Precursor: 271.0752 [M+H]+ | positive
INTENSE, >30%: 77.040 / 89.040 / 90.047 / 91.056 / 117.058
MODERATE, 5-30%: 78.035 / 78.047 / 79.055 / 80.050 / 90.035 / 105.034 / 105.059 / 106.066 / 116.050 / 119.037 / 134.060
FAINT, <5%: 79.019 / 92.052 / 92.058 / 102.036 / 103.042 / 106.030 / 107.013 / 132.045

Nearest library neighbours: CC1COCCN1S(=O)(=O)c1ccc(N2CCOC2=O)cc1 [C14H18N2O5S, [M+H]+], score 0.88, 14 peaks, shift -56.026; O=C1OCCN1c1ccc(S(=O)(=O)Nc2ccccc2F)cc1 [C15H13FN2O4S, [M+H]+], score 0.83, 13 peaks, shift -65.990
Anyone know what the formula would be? C11H14N2O4S
What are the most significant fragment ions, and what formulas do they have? 117.058 C8H7N+, 90.047 C7H6+, 89.040 C7H5+, 79.055 C6H7+, 77.040 C6H5+
Neutral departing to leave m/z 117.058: C3H8NO4S
What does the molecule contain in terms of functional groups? sulfonamide; carbamate; benzene ring
State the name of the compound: N,N-dimethyl-4-(2-oxo-1,3-oxazolidin-3-yl)benzene-1-sulfonamide
Annotated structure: CN(C)S(=O)(=O)c1ccc(N2CCOC2=O)cc1
Instrument: Bruker timsTOF Pro 2
CE: 60 eV
CCS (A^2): 159.5
